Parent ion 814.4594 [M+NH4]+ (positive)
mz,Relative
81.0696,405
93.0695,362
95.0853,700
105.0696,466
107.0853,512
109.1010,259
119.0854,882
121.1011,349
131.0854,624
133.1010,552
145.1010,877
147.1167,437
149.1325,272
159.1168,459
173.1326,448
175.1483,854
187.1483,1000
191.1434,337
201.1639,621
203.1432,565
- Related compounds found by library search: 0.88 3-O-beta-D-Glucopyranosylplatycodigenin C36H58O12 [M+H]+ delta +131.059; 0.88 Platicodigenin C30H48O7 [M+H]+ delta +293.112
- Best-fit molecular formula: C41H64O15
- Precursor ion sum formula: C41H68NO15+
- Fragment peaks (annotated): 203.1432 C14H19O+; 201.1639 C15H21+; 187.1483 C14H19+; 175.1483 C13H19+; 145.1010 C11H13+; 131.0854 C10H11+; 119.0854 C9H11+; 95.0853 C7H11+
- Chemical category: Prenol lipids / Terpene glycosides
- What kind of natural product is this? Terpenoids > Triterpenoids > Oleanane triterpenoids
- Groups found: carboxylic acid; ester; alcohol; glycoside
- Structure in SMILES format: CC1(C)CCC2(C(=O)OC3OC(CO)C(O)C(O)C3O)C(O)CC3(C)C(=CCC4C5(C)CCC(OC6OCC(O)C(O)C6O)C(C)(C(=O)O)C5CCC43C)C2C1
- Identify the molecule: Dianchinenoside B
- Which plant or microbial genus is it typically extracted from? Dianthus
- Instrument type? Orbitrap ID-X
- Energy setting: NCE 60%
